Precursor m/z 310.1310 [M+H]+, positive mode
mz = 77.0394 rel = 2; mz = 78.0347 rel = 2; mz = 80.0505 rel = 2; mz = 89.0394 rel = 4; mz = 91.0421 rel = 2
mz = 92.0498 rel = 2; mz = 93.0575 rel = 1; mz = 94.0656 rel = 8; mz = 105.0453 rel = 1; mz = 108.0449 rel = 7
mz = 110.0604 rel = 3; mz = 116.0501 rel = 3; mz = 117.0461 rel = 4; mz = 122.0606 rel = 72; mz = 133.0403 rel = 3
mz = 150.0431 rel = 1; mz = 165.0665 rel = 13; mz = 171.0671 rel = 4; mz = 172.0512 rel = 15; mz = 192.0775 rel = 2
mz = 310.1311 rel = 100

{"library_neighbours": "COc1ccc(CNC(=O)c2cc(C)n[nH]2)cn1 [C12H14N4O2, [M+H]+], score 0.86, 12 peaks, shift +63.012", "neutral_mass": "309.1226", "formula": "C16H15N5O2", "fragments": "172.0512 C9H6N3O+, 171.0671 C9H7N4+, 165.0665 C8H9N2O2+, 122.0606 C7H8NO+, 117.0461 C7H5N2+, 110.0604 C6H8NO+, 108.0449 C6H6NO+, 94.0656 C6H8N+", "smiles": "COc1ccc(CNC(=O)c2cnn(-c3ccccc3)n2)cn1", "instrument": "Bruker timsTOF Pro 2", "collision_energy": "20/40/60 eV combined", "ccs": "180.6"}
